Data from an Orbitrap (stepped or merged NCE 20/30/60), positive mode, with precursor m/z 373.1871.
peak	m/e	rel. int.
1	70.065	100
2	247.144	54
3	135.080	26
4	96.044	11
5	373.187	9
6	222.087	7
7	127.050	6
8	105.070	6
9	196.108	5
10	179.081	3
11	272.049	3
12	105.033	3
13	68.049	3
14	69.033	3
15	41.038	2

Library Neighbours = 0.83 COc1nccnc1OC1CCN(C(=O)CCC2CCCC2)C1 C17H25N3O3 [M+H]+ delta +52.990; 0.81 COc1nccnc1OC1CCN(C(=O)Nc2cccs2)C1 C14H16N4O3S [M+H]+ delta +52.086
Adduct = [M+H]+
Candidate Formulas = C19H24N4O4 (+0.2 ppm), C19H30ClFN2S (-1.1 ppm), C19H27ClF2N2O (+4.9 ppm); 37 CHNOPSFCl formulas within 5 ppm
Formula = C19H24N4O4
Fragments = 247.144 C14H19N2O2+; 222.087 C10H12N3O3+; 196.108 C9H14N3O2+; 135.080 C9H11O+; 127.050 C5H7N2O2+; 105.070 C8H9+; 96.044 C5H6NO+; 70.065 C4H8N+
Diagnostic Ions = 70.065 = pyrrolinium (proline/pyrrolidine immonium)
Groups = methoxy, urea, benzene ring, pyrrolidine
Smiles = COc1ccc(CCNC(=O)N2CCC(Oc3nccnc3OC)C2)cc1
